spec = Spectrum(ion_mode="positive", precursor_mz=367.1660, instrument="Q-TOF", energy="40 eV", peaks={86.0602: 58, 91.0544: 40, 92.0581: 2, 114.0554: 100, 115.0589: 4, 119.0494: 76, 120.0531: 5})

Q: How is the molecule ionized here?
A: [M+H]+
Q: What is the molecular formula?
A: C21H22N2O4
Q: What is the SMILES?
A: O=C(CCCC(=O)NC1COc2ccccc21)NC1COc2ccccc21
